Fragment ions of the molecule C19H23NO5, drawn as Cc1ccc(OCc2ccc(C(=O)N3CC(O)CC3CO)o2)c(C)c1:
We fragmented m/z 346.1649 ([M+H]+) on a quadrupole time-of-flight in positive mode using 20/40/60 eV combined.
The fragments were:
(80.026, 280) <C5H4O+>;(81.033, 611) <C5H5O+>;(82.065, 121) <C5H8N+>;(100.076, 272) <C5H10NO+>;(108.021, 507) <C6H4O2+>;(142.050, 808) <C6H8NO3+>;(158.073, 115) <C11H10O+>;(173.097, 244) <C12H13O+>;
(180.103, 104) <C10H14NO2+>;(196.097, 150) <C10H14NO3+>;(207.090, 396) <C11H13NO3+>;(224.093, 1000) <C11H14NO4+>;(225.099, 630) <C11H15NO4+>;(346.165, 294) <C19H24NO5+>
